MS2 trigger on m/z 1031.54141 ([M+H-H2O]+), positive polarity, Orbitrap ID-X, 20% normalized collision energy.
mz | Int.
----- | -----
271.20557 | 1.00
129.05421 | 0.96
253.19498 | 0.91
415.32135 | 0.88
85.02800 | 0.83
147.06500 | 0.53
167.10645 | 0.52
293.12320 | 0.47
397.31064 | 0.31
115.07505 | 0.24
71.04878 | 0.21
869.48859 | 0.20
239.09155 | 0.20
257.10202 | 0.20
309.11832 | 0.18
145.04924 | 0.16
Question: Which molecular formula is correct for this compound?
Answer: C51H84O22
Question: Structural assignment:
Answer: C1(O)C(O)C(C)OC(OC2C(CO)OC(OC3CCC4(C)C(=CCC5C4CCC4(C)C5CC5OC(O)(CCC(C)COC6OC(CO)C(O)C(O)C6O)C(C)C54)C3)C(OC3OC(C)C(O)C(O)C3O)C2O)C1O
